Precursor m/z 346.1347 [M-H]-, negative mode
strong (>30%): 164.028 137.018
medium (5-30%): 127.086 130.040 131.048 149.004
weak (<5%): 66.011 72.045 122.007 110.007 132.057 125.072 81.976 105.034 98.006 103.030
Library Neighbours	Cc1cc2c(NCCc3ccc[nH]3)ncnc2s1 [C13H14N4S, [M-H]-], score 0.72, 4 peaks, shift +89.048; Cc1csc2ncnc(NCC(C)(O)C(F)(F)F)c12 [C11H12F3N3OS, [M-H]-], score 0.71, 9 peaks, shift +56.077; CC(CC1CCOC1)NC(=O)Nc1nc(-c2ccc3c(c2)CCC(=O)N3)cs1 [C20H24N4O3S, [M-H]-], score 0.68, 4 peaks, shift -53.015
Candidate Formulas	C16H21N5O2S (+1.1 ppm), C13H20ClF2N7 (-4.9 ppm), C11H27FN3O4PS (-7.0 ppm), C12H22F4N3O2P (+9.8 ppm); 63 CHNOPSFCl formulas within 10 ppm
Formula	C16H21N5O2S
Precursor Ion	C16H20N5O2S-
Smiles	CC(=O)N1CCN(C(=O)CCNc2ncnc3scc(C)c23)CC1
Instrument	Bruker timsTOF Pro 2
Collision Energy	60 eV
Ccs	180.4
